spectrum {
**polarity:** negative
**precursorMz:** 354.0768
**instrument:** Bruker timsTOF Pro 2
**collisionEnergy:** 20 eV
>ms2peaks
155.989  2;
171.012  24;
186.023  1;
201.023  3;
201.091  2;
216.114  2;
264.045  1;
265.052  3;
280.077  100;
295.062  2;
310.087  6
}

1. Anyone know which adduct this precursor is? [M-H]-
2. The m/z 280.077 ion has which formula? C12H14N3O3S-
3. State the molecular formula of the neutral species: C14H17N3O6S
4. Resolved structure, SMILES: COc1cc(S(=O)(=O)Nc2cc(C)n(C)n2)cc(C(=O)O)c1OC
